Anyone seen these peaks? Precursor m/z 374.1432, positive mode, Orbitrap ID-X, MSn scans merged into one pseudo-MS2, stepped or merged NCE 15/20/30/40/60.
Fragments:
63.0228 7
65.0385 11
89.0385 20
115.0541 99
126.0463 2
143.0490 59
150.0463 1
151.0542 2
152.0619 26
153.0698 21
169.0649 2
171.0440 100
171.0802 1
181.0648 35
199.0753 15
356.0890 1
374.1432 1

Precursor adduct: [M+H]+. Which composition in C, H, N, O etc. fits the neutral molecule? C20H23NO4S. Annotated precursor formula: C20H24NO4S+. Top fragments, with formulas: 181.0648 C13H9O+, 171.0440 C11H7O2+, 152.0619 C12H8+, 143.0490 C10H7O+, 115.0541 C9H7+. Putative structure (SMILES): CCOc1ccc2ccccc2c1C(=O)N1CCC(SCC(=O)OC)C1.
